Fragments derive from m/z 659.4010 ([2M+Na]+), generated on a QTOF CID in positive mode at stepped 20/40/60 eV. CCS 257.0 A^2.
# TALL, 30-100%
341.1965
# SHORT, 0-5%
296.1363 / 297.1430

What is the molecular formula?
C17H26N4O2
Deduced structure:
Cc1ccc(N2CCCC2)c(C(=O)NCCNC(=O)N(C)C)c1
